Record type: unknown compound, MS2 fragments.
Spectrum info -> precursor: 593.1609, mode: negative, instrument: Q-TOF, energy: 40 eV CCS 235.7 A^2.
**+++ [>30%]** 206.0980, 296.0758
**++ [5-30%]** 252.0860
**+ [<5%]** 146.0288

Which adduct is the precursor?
[2M-H]-
exact_mass_neutral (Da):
297.0835
Parent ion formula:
C28H31F2N2O6S2-
Fragmentation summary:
296.0758 C14H15FNO3S-, 252.0860 C13H15FNOS-
Propose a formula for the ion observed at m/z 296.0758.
C14H15FNO3S-
Formula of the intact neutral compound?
C14H16FNO3S
Degree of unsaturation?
7
Functional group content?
carboxylic acid; amide; thioether; benzene ring; aryl fluoride
Output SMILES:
c1cc(F)ccc1CCC(=O)NC1(C(=O)O)CCSC1
